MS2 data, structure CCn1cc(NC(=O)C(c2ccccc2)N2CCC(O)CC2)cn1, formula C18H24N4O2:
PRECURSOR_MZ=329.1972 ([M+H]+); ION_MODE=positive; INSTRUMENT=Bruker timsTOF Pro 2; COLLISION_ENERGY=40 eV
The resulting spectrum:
# major (>30%)
190.123 200.119
# moderate (5-30%)
91.055 102.092 122.072 150.067 157.077 172.088 185.109 200.082 228.114
# minor (<5%)
110.072 118.066 145.077 186.116 199.075
